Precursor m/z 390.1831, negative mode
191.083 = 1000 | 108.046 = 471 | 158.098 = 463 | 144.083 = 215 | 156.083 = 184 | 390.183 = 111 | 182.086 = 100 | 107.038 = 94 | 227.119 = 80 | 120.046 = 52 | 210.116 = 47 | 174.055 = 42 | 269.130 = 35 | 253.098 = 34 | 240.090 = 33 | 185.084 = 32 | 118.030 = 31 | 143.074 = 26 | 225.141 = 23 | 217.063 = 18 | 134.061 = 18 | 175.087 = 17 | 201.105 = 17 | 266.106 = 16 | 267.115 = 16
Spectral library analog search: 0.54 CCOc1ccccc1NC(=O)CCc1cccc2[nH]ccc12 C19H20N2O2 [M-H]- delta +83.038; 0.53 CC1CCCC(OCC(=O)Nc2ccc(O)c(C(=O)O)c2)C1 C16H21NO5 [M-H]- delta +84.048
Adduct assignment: [M-H]-
Which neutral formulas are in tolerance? C23H25N3O3 (+2.0 ppm), C15H30ClN7OS (-4.4 ppm), C10H30ClN9O3S (+5.9 ppm), C11H22F5N9O (+9.3 ppm), C17H30FN3O4S (-9.5 ppm); 79 CHNOPSFCl formulas within 10 ppm
Give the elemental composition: C23H25N3O3
Product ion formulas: 191.083 C10H11N2O2-, 158.098 C11H12N-, 108.046 C6H6NO-
Can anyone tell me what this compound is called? 2-(7-ethyl-1H-indol-3-yl)-N-[1-(2-methoxyphenyl)-2-oxopyrrolidin-3-yl]acetamide
Propose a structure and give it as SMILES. CCc1cccc2c(CC(=O)NC3CCN(c4ccccc4OC)C3=O)c[nH]c12
Instrument: Bruker timsTOF Pro 2
CE: 40 eV
Collision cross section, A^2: 192.7
